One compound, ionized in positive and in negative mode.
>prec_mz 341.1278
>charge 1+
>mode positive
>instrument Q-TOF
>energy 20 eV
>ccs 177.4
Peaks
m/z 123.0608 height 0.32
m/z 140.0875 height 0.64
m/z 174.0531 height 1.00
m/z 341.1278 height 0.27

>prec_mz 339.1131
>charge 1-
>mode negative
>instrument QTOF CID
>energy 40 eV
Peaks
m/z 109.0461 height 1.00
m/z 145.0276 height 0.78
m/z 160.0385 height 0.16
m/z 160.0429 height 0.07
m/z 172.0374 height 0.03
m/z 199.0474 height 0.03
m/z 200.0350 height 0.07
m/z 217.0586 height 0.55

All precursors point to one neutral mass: 340.1205 from 341.1278 as [M+H]+; 340.1204 from 339.1131 as [M-H]-.
formula: C17H16F4N2O
fragments: from the [M+H]+ precursor, 140.0875 C8H11FN+; 123.0608 C8H8F+
smiles: O=C(CNc1cccc(C(F)(F)F)c1)NCCc1ccc(F)cc1
